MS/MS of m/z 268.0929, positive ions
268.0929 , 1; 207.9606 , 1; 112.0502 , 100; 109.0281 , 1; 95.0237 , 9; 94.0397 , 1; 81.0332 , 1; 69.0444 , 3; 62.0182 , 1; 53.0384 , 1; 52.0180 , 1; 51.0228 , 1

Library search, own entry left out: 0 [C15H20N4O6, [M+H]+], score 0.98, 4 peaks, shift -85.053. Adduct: [M+H]+. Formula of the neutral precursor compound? C11H13N3O5. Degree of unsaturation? 7. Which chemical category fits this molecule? Nucleosides, nucleotides, and analogues > Pyrimidine nucleosides. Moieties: alcohol, pyrimidine, alkyne. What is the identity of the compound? ethynylcytidine. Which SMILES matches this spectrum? C#CC1(O)C(CO)OC(n2ccc(N)nc2=O)C1O. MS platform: Orbitrap ID-X. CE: stepped or merged NCE 15/20/60.
